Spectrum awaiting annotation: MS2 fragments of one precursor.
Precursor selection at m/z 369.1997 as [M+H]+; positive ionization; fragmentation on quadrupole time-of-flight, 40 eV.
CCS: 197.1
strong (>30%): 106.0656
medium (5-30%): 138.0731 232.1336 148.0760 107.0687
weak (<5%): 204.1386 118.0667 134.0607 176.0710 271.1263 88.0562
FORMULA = C19H26F2N2O3
SMILES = CC(C)(C)CC(=O)Nc1ccc(CC(=O)N2CCOCC(F)(F)C2)cc1
